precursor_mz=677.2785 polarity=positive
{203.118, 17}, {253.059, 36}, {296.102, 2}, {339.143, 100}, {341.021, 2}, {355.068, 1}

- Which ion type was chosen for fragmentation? [2M+H]+
- What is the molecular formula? C16H17F3N4O
- Major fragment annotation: 339.143 C16H18F3N4O+, 253.059 C12H8F3N2O+, 203.118 C12H15N2O+
- Structure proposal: O=C(c1ccc(Cn2ccc(C(F)(F)F)n2)cc1)N1CCNCC1
- Name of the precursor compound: 1-(4-{[3-(trifluoromethyl)-1H-pyrazol-1-yl]methyl}benzoyl)piperazine
- Which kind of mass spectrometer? Bruker timsTOF Pro 2
- Collision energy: 40 eV
- Collision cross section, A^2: 247.2
